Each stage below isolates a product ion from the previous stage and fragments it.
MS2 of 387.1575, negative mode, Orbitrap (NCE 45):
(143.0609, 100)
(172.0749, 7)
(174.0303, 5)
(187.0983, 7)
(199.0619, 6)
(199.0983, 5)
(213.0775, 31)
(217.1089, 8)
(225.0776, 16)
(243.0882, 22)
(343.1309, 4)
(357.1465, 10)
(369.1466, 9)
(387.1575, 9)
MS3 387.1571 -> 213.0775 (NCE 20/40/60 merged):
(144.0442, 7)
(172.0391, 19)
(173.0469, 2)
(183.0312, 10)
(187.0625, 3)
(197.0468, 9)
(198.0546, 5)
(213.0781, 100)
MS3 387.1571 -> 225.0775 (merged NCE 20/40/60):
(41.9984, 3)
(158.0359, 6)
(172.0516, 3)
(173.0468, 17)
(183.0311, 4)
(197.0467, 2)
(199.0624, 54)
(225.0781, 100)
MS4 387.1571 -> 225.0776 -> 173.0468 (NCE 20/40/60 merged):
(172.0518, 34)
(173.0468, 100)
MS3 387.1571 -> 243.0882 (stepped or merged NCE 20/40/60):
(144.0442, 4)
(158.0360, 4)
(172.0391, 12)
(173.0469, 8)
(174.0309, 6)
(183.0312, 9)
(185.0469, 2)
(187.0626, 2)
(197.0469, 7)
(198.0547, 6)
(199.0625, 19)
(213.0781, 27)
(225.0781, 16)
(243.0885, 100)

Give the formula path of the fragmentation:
C21H19N6O2- -(C10H10N2O)-> C11H9N4O-
C21H19N6O2- -(C9H10N2O)-> C12H9N4O- -(C4H4)-> C8H5N4O-
C21H19N6O2- -(C9H8N2)-> C12H11N4O2-
Adduct: [M-H]-
Formula: C21H20N6O2
Smiles: O=C(Nc1ccc2nc(N3CCOCC3)[nH]c2c1)c1cn[nH]c1-c1ccccc1
